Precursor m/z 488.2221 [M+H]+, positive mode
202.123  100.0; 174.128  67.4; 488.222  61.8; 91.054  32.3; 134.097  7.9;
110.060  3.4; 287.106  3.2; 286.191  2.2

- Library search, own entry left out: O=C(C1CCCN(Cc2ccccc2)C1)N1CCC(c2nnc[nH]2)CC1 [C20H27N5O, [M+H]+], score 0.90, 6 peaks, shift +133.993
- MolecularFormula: C25H33N3O5S
- Which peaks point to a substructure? 91.054 = benzyl/tropylium
- What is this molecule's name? 1-(1-benzylpiperidine-3-carbonyl)-4-(2,5-dimethoxybenzenesulfonyl)piperazine
- SMILES: COc1ccc(OC)c(S(=O)(=O)N2CCN(C(=O)C3CCCN(Cc4ccccc4)C3)CC2)c1
- MS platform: Bruker timsTOF Pro 2
- Which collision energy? 40 eV
- CCS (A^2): 215.3
